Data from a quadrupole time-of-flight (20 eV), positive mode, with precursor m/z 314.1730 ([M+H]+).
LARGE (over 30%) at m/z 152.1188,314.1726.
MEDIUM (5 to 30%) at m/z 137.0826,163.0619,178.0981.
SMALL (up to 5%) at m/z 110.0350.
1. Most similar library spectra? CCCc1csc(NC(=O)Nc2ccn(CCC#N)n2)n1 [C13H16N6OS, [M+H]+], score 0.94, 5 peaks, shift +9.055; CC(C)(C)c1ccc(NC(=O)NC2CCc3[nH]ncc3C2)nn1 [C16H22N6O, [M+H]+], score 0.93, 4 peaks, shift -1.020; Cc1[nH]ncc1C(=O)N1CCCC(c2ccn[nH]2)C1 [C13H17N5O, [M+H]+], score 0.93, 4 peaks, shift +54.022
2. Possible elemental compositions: C12H28NO6P (+1.0 ppm), C15H19N7O (+2.0 ppm), C15H27N3S2 (+3.5 ppm), C14H29ClFNOS (+4.7 ppm), C10H19F4N7 (+6.1 ppm); 29 CHNOPSFCl formulas within 10 ppm
3. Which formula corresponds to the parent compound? C15H19N7O
4. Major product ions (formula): 178.0981 C9H12N3O+; 163.0619 C7H7N4O+; 152.1188 C8H14N3+; 137.0826 C6H9N4+; 110.0350 C4H4N3O+
5. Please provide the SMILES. CC(C)(C)c1ccc(NC(=O)Nc2ccn(CCC#N)n2)nn1
